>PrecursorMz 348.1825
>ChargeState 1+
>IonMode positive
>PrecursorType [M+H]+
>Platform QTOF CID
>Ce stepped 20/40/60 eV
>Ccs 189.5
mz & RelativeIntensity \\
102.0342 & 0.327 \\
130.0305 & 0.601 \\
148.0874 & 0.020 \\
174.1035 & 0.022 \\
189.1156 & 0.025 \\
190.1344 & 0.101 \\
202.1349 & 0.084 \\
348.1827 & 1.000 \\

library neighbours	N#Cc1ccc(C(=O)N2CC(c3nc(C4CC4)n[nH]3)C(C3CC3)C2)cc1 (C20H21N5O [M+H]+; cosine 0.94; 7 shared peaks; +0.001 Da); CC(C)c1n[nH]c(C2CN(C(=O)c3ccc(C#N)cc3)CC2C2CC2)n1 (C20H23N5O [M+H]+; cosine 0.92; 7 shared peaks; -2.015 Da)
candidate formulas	C20H21N5O (+1.8 ppm), C9H24ClF2N9O (-2.4 ppm), C15H21F4N5 (+5.5 ppm); 39 CHNOPSFCl formulas within 10 ppm
formula	C20H21N5O
precursor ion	C20H22N5O+
fragments	202.1349 C12H16N3+, 190.1344 C11H16N3+, 130.0305 C8H4NO+, 102.0342 C7H4N+
groups	amide; nitrile; benzene ring; pyrrolidine
smiles	N#Cc1cccc(C(=O)N2CC(c3nc(C4CC4)n[nH]3)C(C3CC3)C2)c1
